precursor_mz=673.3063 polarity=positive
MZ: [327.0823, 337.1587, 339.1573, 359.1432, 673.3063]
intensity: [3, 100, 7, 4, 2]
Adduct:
[2M+H]+
Give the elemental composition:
C17H24N2O3S
Determine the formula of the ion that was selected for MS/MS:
C34H49N4O6S2+
Which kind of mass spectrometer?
Bruker timsTOF Pro 2
Collision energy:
20 eV
CCS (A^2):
251.4
